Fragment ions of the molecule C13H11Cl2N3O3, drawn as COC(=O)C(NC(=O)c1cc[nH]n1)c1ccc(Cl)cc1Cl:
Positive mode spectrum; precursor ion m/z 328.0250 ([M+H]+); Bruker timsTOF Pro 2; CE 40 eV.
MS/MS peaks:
strong (>30%): 95.0246 [C4H3N2O+] 173.9879 [C7H6Cl2N+] 188.9874 [C8H7Cl2O+]
medium (5-30%): 125.0159 [C7H6Cl+] 138.9950
weak (<5%): 111.0006 [C6H4Cl+] 158.9767 [C7H5Cl2+]
